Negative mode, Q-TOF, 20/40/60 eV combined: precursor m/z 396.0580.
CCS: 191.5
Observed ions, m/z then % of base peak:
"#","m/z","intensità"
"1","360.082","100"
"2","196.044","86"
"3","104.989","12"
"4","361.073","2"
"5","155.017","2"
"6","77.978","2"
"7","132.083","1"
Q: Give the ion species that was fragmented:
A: [M+Cl]-
Q: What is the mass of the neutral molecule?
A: 361.0896
Q: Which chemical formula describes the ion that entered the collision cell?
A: C17H16ClFN3O3S-
Q: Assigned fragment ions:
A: 360.082 C17H15FN3O3S-; 104.989 C2H3NO2S-
Q: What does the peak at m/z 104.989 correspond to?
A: C2H3NO2S-
Q: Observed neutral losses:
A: ClH (hydrogen chloride) to 360.082
Q: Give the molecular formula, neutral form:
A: C17H16FN3O3S
Q: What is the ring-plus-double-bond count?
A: 11
Q: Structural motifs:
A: sulfonamide, benzene ring, aryl fluoride
Q: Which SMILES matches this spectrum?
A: S(=O)(=O)(Cc1ccccc1)NC(C)c1nc(-c2ccc(F)cc2)no1
